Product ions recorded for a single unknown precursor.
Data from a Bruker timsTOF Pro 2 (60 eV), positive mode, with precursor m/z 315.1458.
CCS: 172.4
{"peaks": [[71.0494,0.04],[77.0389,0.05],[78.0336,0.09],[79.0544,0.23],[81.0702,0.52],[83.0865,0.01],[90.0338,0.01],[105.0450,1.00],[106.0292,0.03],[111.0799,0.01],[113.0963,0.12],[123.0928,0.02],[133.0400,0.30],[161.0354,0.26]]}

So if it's [M+H]+, the molecule itself is 315.1458 - 1.0073 = 314.1385 Da.
For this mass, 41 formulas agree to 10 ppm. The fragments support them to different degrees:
C9H18N10OS -0.2 ppm, 100%
C13H19FN4O4 -1.6 ppm, 100%
C16H18N4O3 +2.0 ppm, 100%
C14H23N2O4P -3.2 ppm, 100%
C11H19ClN8O +4.7 ppm, 100%
Candidate C16H18N4O3 preferred (+2.0 ppm, RDBE 10); candidates such as C9H18N10OS achieve the same coverage only with more heteroatom kinds.
Formulas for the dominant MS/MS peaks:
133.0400 C7H5N2O+, loss of C9H14N2O2
113.0963 C7H13O+, loss of C9H6N4O2
105.0450 C6H5N2+, loss of C10H14N2O3
81.0702 C6H9+, loss of C10H10N4O3
79.0544 C6H7+, loss of C10H12N4O3
77.0389 C6H5+, loss of C10H14N4O3; phenyl
71.0494 C4H7O+, loss of C12H12N4O2
These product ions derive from C1CCCC(OC)(c2noc(-c3cccc4[nH]c(=O)[nH]c34)n2)C1, molecular formula C16H18N4O3.
